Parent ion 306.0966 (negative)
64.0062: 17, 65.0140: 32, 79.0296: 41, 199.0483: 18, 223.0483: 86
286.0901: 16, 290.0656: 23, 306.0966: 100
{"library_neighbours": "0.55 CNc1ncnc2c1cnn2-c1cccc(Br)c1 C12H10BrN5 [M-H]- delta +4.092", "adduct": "[M-H]-", "candidate_formulas": "C7H20F2N5O2PS (-1.5 ppm), C14H12F3N5 (-2.0 ppm), C19H17NOS (+2.6 ppm), C11H21N3O3S2 (+4.7 ppm); 19 CHNOPSFCl formulas within 5 ppm", "formula": "C14H12F3N5", "precursor_ion": "C14H11F3N5-", "fragments": "290.0656 C13H7F3N5-, 286.0901 C14H10F2N5-", "smiles": "Cn1ncc2c(Nc3cccc(CC(F)(F)F)c3)ncnc21", "instrument": "Orbitrap ID-X", "collision_energy": "NCE 45"}
